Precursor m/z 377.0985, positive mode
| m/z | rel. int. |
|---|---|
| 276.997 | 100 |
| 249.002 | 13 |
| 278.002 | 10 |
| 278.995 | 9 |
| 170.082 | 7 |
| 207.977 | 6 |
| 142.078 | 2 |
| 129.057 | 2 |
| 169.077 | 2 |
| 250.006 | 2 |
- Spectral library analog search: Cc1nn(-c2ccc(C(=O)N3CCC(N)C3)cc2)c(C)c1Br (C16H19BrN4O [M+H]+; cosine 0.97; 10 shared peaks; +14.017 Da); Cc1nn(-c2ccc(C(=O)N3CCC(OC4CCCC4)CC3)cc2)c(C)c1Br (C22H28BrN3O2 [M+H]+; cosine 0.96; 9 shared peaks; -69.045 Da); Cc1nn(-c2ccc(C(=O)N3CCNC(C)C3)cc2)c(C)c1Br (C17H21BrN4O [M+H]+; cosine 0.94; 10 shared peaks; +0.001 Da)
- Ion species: [M+H]+
- Which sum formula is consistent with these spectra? C17H21BrN4O
- What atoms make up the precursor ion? C17H22BrN4O+
- Determine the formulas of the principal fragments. 276.997 C12H10BrN2O+; 249.002 C11H10BrN2+
- Structure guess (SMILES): Cc1nn(-c2ccc(C(=O)N3CCC(CN)C3)cc2)c(C)c1Br
- Name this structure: 1-{1-[4-(4-bromo-3,5-dimethyl-1H-pyrazol-1-yl)benzoyl]pyrrolidin-3-yl}methanamine
- Which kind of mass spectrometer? Bruker timsTOF Pro 2
- Which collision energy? 40 eV
- Collision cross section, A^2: 193.4
